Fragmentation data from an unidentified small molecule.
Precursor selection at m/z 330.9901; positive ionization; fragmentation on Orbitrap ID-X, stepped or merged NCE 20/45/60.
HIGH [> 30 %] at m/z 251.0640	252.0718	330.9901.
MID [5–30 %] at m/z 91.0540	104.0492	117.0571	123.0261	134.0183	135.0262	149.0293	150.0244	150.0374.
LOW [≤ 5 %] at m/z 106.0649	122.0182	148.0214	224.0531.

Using [M+H]+, the arithmetic 330.9901 - 1.0073 gives 329.9828 Da for M.
Allowing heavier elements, C15H11BrN2S fits at +0.6 ppm (RDBE 11).
How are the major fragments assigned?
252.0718 C15H12N2S+, loss of a bromine radical (Br)
251.0640 C15H11N2S+, loss of hydrogen bromide (BrH)
Bond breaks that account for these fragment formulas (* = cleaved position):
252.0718 *c1ccc(Nc2nc(-c3ccccc3)cs2)cc1
251.0640 *c1ccc(Nc2nc(-c3ccccc3)cs2)cc1
With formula C15H11BrN2S, the structure that explains the spectrum is Brc1ccc(Nc2nc(-c3ccccc3)cs2)cc1.
